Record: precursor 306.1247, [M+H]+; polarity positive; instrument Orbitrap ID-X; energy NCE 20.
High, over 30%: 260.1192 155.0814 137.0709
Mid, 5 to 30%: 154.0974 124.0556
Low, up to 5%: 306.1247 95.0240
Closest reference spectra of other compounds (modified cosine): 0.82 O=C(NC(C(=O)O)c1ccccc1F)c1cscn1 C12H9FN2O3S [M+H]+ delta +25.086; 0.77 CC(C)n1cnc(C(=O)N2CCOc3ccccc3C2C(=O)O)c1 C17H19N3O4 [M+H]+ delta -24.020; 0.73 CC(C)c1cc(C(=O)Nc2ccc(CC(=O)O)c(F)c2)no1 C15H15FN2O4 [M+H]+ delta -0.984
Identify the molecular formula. C15H16FN3O3
Major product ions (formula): 260.1192 C14H15FN3O+; 154.0974 C7H12N3O+; 137.0709 C7H9N2O+; 124.0556 C7H7FN+; 95.0240 C4H3N2O+
Mass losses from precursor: CH2O2 (formic acid (or H2O + CO)) to 260.1192
Present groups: carboxylic acid; amide; benzene ring; pyrazole; aryl fluoride
Proposed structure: N(C(=O)c1ccn(C(C)C)n1)C(C(=O)O)c1ccccc1F
